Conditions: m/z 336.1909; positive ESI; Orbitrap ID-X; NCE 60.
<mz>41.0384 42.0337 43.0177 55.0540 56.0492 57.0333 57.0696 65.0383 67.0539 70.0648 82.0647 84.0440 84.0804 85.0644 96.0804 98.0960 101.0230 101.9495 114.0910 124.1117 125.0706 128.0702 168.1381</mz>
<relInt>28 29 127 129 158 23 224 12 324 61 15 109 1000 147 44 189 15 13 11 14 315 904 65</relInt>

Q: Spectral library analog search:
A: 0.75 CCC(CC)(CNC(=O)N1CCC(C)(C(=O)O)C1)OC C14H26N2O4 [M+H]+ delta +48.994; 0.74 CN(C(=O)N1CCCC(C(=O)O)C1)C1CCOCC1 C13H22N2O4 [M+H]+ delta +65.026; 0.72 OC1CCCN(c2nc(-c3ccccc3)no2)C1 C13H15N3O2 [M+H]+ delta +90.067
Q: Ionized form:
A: [M+H]+
Q: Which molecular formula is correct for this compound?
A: C17H25N3O4
Q: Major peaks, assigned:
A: 128.0702 C6H10NO2+; 125.0706 C6H9N2O+; 98.0960 C6H12N+; 85.0644 C5H9O+; 84.0804 C5H10N+; 67.0539 C5H7+; 57.0696 C4H9+; 56.0492 C3H6N+
Q: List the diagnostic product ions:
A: 84.0804 = tetrahydropyridinium (piperidine type); 57.0696 = butyl cation
Q: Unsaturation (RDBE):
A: 7
Q: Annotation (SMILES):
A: Cc1cc(OC2CCCN(C(=O)OC3CCOCC3)C2)nc(C)n1
